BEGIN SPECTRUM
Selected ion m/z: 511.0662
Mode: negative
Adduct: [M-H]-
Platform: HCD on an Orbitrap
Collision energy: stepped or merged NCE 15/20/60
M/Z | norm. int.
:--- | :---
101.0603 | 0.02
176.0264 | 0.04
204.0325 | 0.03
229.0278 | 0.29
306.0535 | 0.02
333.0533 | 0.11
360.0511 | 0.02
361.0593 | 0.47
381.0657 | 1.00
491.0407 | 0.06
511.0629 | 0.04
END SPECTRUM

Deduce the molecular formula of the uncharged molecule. C24H16Cl2F2N6O
Annotate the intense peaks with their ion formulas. 176.0264 C8H3FN3O-
Output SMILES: CC1=C(C(=O)Nc2cc3cn[nH]c3cc2F)C(c2ccc(Cl)cc2F)N=C(c2ccnc(Cl)c2)N1
